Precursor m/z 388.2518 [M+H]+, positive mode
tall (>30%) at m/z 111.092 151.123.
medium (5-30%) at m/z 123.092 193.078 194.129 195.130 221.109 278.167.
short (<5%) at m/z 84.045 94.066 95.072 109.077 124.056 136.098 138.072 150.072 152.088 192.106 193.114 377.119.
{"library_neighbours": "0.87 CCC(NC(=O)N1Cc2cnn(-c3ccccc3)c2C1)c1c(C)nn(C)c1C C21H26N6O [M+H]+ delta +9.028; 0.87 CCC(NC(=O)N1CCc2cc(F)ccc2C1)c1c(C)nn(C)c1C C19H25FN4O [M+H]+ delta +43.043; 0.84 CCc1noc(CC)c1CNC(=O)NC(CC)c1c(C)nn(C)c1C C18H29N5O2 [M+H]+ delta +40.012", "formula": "C21H30FN5O", "fragments": "221.109 C12H14FN2O+, 151.123 C9H15N2+, 111.092 C6H11N2+", "groups": "aniline nitrogen, urea, benzene ring, pyrazole, aryl fluoride", "smiles": "CCC(NC(=O)N1CCCN(c2ccccc2F)CC1)c1c(C)nn(C)c1C", "instrument": "Bruker timsTOF Pro 2", "collision_energy": "20/40/60 eV combined", "ccs": "183.9"}
